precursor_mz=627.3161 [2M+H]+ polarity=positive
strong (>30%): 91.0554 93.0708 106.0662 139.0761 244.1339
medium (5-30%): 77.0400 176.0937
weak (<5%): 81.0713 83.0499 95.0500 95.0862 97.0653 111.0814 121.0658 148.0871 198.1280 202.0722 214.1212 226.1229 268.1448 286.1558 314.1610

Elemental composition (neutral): C16H19N5O2
Fragment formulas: 139.0761 C8H11O2+, 106.0662 C7H8N+, 93.0708 C7H9+
Unsaturation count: 10
In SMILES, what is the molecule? O=C(Nc1ccc(Cc2nnn[nH]2)cc1)C1CC12CCOCC2
Which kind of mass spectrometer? Bruker timsTOF Pro 2
Collision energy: 60 eV
CCS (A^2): 253.9
